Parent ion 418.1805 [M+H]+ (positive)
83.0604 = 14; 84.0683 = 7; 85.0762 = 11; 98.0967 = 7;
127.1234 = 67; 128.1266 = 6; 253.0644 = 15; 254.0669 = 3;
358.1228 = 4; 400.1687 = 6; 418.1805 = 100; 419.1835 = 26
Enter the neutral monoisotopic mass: 417.1722. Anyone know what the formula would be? C21H27N3O4S. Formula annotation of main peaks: 400.1687 C21H26N3O3S+; 358.1228 C18H20N3O3S+; 253.0644 C11H13N2O3S+; 127.1234 C7H15N2+; 98.0967 C6H12N+; 85.0762 C4H9N2+; 84.0683 C4H8N2+; 83.0604 C4H7N2+. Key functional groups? amide; alcohol; tertiary amine; sulfonamide; benzene ring; piperazine. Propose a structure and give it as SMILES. CCC(CO)N1CCN(S(=O)(=O)c2cccc(C(=O)Nc3ccccc3)c2)CC1. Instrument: Bruker timsTOF Pro 2. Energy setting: 20/40/60 eV combined. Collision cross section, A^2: 202.8.
